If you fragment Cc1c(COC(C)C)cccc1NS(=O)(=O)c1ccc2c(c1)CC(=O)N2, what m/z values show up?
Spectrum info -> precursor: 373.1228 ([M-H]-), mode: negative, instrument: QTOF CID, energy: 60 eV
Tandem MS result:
strong (>30%): 132.046 [C8H6NO-]
medium (5-30%): 131.038 [C8H5NO-] 196.008 [C8H6NO3S-]
weak (<5%): 118.067 [C8H8N-] 148.041 247.088 249.104
Collision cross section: 191.6
